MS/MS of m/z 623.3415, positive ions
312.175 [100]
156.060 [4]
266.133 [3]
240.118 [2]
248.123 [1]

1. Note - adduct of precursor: [2M+H]+
2. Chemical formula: C15H25N3O2S
3. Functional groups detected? alcohol, piperidine
4. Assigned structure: C1CC2(CCN1c1nnc(CCC)s1)C(O)CC2OCC
5. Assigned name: 3-ethoxy-7-(5-propyl-1,3,4-thiadiazol-2-yl)-7-azaspiro[3.5]nonan-1-ol
6. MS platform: Bruker timsTOF Pro 2
7. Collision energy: stepped 20/40/60 eV
8. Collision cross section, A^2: 251.3
